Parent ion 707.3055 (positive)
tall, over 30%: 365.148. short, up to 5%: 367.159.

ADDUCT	[2M+Na]+
NEUTRAL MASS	342.1580
FORMULA	C19H22N2O4
FRAGMENTS	365.148 C19H22N2NaO4+
INSTRUMENT	Bruker timsTOF Pro 2
COLLISION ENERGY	40 eV
CCS	248.4
